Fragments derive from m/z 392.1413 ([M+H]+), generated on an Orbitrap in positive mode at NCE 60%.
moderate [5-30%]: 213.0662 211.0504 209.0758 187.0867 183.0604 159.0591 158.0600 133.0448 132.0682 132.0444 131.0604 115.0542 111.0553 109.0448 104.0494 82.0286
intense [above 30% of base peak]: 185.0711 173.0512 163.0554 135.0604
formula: C22H18FN3O3
fragments: 213.0662 C12H9N2O2+; 211.0504 C12H7N2O2+; 187.0867 C11H11N2O+; 185.0711 C11H9N2O+; 163.0554 C10H8FO+; 135.0604 C9H8F+; 131.0604 C8H7N2+; 115.0542 C9H7+
smiles: NC(=O)c1cccc(Oc2ccc(NC(=O)C3CC3c3ccc(F)cc3)cn2)c1
